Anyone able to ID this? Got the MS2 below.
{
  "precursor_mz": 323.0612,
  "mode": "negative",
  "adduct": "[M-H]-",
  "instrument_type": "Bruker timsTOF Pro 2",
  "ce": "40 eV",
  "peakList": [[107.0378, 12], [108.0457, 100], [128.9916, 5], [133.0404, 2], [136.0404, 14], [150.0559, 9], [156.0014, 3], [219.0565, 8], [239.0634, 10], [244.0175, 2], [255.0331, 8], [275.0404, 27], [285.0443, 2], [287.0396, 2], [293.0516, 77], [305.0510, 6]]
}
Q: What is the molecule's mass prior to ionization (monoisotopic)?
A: 324.0677
Q: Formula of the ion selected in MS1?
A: C15H13ClFN2O3-
Q: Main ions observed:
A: 293.0516 C14H11ClFN2O2-; 275.0404 C14H9ClFN2O-; 239.0634 C14H8FN2O-; 136.0404 C7H6NO2-; 108.0457 C6H6NO-
Q: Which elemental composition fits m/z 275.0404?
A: C14H9ClFN2O-
Q: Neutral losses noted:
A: CH2O (formaldehyde) to 293.0516
Q: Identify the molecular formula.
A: C15H14ClFN2O3
Q: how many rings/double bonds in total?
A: 9
Q: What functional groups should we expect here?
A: amide, alcohol, benzene ring, pyridine, aryl fluoride, aryl chloride
Q: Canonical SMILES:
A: Cc1cc(=O)c(C(=O)NC(CO)c2ccc(Cl)c(F)c2)c[nH]1
